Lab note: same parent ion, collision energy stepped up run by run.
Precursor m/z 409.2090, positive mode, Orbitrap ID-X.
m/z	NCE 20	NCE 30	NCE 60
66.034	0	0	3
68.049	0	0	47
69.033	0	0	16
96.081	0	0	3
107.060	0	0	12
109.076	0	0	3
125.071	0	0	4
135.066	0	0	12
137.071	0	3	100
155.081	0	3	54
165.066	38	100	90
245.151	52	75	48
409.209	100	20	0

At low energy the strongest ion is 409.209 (C20H25N8O2+), but at high energy 137.071 (C7H9N2O+) outgrows it.
ADDUCT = [M+H]+
FRAGMENTS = 245.151 C12H17N6+; 165.066 C8H9N2O2+; 137.071 C7H9N2O+; 135.066 C6H7N4+; 107.060 C6H7N2+; 69.033 C4H5O+; 68.049 C4H6N+
FORMULA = C20H24N8O2
SMILES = c1(C)ncn(CC(=O)N2CC3CN(c4ncnc5c4ncn5C)CC3C2)c(=O)c1C
